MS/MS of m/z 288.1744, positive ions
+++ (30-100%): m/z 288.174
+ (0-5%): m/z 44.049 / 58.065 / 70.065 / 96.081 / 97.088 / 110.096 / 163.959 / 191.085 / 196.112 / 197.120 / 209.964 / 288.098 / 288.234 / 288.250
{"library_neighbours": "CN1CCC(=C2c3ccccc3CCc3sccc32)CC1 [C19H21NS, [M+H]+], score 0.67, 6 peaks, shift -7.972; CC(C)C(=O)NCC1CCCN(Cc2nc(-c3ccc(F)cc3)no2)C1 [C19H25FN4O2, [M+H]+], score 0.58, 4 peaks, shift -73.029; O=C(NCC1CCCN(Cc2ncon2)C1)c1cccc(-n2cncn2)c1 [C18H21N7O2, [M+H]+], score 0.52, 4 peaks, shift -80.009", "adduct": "[M+H]+", "candidate_formulas": "C13H22F5N (-0.4 ppm), C11H19F2N7 (+0.4 ppm), C21H21N (-1.0 ppm), C8H20F3N7O (-3.5 ppm), C18H22FNO (-4.9 ppm); 6 CHNOPSFCl formulas within 5 ppm", "formula": "C21H21N", "class": "Benzenoids > Dibenzocycloheptenes", "groups": "tertiary amine; benzene ring", "smiles": "CN1CCC(=C2c3ccccc3C=Cc3ccccc32)CC1", "name": "Cyproheptadine", "instrument": "Orbitrap ID-X", "collision_energy": "NCE 20%"}
